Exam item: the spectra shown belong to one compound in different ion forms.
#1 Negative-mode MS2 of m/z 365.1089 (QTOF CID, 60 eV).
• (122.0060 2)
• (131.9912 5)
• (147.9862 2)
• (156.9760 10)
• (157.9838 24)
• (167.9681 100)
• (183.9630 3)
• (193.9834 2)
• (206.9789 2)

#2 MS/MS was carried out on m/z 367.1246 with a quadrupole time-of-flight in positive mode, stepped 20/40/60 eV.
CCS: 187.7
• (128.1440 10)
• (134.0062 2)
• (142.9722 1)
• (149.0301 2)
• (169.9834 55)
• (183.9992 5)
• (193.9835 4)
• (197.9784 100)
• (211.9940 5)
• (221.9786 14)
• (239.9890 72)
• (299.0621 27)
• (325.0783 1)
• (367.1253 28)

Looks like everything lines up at 366.1162 from 365.1089 as [M-H]-, 366.1173 from 367.1246 as [M+H]+ neutral.
1. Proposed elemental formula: C18H23ClN2O2S
2. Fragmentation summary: from the [M+H]+ precursor, 299.0621 C13H16ClN2O2S+; 239.9890 C10H7ClNO2S+; 221.9786 C10H5ClNOS+; 197.9784 C8H5ClNOS+; 169.9834 C7H5ClNS+
3. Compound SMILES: O=C1Nc2cc(Cl)ccc2SC1CC(=O)N(CC1CC1C)C(C)C
